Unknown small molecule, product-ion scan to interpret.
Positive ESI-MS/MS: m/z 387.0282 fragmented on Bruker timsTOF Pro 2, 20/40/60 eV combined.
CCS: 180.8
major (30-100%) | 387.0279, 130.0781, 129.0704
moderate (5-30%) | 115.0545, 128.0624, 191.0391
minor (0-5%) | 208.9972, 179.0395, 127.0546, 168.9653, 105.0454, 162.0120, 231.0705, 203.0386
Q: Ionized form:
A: [M+H]+
Q: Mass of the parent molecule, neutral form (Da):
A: 386.0201
Q: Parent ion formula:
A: C17H16BrN4S+
Q: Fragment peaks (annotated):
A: 130.0781 C10H10+, 129.0704 C10H9+, 115.0545 C9H7+
Q: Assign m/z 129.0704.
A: C10H9+
Q: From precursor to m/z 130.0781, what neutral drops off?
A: C7H6BrN4S
Q: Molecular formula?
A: C17H15BrN4S
Q: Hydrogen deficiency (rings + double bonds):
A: 12
Q: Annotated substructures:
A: aniline nitrogen; benzene ring; pyridine; pyrrolidine; aryl bromide
Q: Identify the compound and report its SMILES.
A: Brc1ccc(C2CCCN2c2nnc(-c3ccccn3)s2)cc1
